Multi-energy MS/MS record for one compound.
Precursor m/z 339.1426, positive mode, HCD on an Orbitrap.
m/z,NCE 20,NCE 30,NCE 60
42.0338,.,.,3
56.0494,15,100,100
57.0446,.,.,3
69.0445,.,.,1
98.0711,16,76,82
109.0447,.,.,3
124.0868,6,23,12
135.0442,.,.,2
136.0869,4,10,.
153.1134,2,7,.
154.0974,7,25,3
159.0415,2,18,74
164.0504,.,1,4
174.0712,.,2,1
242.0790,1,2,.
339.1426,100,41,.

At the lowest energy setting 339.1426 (C16H18F3N4O+) is the base peak; at the highest, 56.0494 (C3H6N+) is.
- Ion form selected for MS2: [M+H]+
- Product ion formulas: 159.0415 C8H6F3+, 124.0868 C6H10N3+, 98.0711 C4H8N3+, 56.0494 C3H6N+
- Which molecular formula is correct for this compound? C16H17F3N4O
- Write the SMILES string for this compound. Cc1nc(C)n(C2CN(C(=O)Cc3ccccc3C(F)(F)F)C2)n1
